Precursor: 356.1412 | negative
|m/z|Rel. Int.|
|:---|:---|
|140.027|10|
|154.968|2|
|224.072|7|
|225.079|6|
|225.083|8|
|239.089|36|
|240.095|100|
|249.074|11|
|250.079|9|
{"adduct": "[M-H]-", "candidate_formulas": "C19H20FN3O3 (-1.1 ppm), C14H23F4N3OS (-3.7 ppm), C11H19N9O5 (-6.8 ppm); 68 CHNOPSFCl formulas within 10 ppm", "formula": "C19H20FN3O3", "smiles": "COCC(C)(O)C(=O)Nc1ccc2[nH]c(Cc3ccc(F)cc3)nc2c1", "instrument": "Bruker timsTOF Pro 2", "collision_energy": "60 eV", "ccs": "204.7"}
